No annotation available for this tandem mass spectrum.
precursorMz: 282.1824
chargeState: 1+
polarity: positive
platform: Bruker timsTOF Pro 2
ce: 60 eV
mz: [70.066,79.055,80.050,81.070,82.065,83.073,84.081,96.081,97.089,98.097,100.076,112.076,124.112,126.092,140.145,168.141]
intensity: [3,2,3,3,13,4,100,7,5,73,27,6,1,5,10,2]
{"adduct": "[M+H]+", "neutral_mass": "281.1739", "precursor_ion": "C14H24N3O3+", "diagnostic_ions": "84.081 = tetrahydropyridinium (piperidine type)", "formula": "C14H23N3O3", "rdbe": "5", "smiles": "COCc1noc(C(CC(C)C)N2CCCCC2=O)n1", "name": "1-{1-[3-(methoxymethyl)-1,2,4-oxadiazol-5-yl]-3-methylbutyl}piperidin-2-one"}
